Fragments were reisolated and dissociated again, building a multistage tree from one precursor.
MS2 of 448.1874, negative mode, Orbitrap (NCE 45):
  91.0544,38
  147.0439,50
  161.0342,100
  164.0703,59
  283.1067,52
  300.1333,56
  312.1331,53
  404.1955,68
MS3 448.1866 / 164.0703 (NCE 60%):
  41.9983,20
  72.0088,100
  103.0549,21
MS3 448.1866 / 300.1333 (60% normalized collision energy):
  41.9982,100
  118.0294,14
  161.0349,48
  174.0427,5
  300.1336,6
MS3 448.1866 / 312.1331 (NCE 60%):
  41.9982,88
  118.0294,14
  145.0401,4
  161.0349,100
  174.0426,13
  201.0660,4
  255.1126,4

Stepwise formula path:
C25H26N3O5-, minus C9H8O2 gives C16H18N3O3-
C25H26N3O5-, minus C8H8O2 gives C17H18N3O3-
Q: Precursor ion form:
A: [M-H]-
Q: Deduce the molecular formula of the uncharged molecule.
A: C25H27N3O5
Q: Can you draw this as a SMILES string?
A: O=C(NC(Cc1ccccc1)C(=O)O)C1CCC(Cn2c(=O)[nH]c3ccccc3c2=O)CC1
